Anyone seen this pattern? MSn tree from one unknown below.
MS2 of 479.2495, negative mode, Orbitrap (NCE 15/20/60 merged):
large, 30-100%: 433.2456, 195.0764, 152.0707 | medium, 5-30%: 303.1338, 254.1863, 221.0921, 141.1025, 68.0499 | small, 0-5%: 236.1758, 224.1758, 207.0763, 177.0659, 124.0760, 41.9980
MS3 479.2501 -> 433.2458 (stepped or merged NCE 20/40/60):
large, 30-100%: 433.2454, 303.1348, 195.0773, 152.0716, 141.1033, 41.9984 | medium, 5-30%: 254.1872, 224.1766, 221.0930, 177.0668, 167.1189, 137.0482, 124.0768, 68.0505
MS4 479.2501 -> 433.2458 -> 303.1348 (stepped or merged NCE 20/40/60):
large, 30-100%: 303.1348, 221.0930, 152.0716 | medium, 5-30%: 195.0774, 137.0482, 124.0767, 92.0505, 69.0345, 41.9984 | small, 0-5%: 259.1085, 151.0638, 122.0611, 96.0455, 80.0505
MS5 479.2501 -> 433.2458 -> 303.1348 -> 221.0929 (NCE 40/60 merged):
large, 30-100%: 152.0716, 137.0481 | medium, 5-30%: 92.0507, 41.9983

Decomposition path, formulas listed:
C23H35N4O7- -(CH2O2)-> C22H33N4O5- -(C6H14N2O)-> C16H19N2O4- -(C5H6O)-> C11H13N2O3-
{"adduct": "[M+HCOO]-", "formula": "C22H34N4O5", "smiles": "O=C(OC)c1c(C)[nH]c(C(=O)N2CCC(CC(=O)NCCN3CCOCC3)CC2)c1C"}
